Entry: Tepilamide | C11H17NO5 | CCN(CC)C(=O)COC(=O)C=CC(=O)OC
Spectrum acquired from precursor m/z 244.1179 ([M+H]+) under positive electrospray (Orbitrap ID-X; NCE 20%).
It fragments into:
strong (>30%): 74.096 [C4H12N+] 113.023 [C5H5O3+] 132.102 [C6H14NO2+]
medium (5-30%): 72.080 [C4H10N+] 85.028 [C4H5O2+] 114.091 [C6H12NO+] 244.118 [C11H18NO5+]
